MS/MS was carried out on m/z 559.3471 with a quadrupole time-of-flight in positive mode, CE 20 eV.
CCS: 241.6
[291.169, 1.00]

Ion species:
[2M+Na]+
Formula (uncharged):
C14H24N2O3
Which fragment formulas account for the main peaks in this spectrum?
291.169 C14H24N2NaO3+
